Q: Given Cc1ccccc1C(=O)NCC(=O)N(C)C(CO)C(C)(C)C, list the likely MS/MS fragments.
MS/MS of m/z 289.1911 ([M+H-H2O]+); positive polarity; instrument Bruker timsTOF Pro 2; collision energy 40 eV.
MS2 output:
83.0856 5 C6H11+
91.0545 25 C7H7+
99.1047 3 C6H13N+
114.1288 2 C7H16N+
119.0494 100 C8H7O+
142.1231 15 C8H16NO+
170.1431 3 C9H18N2O+
289.1913 18 C17H25N2O2+
Collision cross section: 177.9
